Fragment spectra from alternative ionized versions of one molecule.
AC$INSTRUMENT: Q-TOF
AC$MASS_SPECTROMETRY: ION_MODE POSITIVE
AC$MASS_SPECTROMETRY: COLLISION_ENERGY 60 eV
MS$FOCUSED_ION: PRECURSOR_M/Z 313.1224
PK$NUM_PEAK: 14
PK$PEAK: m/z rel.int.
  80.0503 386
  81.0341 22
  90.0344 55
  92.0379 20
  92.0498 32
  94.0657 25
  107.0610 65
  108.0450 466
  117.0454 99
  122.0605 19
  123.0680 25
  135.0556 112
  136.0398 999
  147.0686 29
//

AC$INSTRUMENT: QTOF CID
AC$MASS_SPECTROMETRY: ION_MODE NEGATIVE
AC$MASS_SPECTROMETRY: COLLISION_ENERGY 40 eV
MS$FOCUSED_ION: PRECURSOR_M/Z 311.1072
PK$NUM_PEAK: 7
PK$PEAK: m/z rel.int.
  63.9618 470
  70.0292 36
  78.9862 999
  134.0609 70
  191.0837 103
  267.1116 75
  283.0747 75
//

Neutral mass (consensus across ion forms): 312.1151 from 313.1224 as [M+H]+; 312.1145 from 311.1072 as [M-H]-
Which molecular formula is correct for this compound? C14H20N2O4S
Exercise: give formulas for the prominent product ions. from the [M-H]- precursor, 283.0747 C12H15N2O4S-; 191.0837 C10H11N2O2-; 134.0609 C8H8NO-; 78.9862 CH3O2S-; 63.9618 O2S-
Resolved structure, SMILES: CCOc1nc(C)ccc1C(=O)NC1(C)CCS(=O)(=O)C1
